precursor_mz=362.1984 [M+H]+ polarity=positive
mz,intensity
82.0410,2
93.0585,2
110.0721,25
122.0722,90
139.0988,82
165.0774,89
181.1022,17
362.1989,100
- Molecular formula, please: C21H23N5O
- Assign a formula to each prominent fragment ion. 181.1022 C14H13+, 165.0774 C7H9N4O+, 139.0988 C6H11N4+, 122.0722 C6H8N3+, 110.0721 C5H8N3+
- Fragment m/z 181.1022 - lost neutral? C7H11N5O
- How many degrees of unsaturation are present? 13
- Predicted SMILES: Cc1cccc(-c2cccc(CNC(=O)NCc3nnc4n3CCC4)c2)c1
- Which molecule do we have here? 1-({3'-methyl-[1,1'-biphenyl]-3-yl}methyl)-3-({5H,6H,7H-pyrrolo[2,1-c][1,2,4]triazol-3-yl}methyl)urea
- MS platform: Bruker timsTOF Pro 2
- Collision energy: stepped 20/40/60 eV
- Collision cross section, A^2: 182.3
